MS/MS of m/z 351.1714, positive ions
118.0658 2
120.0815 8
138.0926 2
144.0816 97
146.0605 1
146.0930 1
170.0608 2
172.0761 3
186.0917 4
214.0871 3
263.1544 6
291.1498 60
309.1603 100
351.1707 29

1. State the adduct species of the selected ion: [M+H]+
2. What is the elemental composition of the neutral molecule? C21H22N2O3
3. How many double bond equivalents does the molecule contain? 12
4. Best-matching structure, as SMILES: CC(=O)OCCc1cccc(NC(=O)Cc2c[nH]c3cccc(C)c23)c1
5. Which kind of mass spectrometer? Bruker timsTOF Pro 2
6. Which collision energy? 20 eV
7. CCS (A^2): 182.5
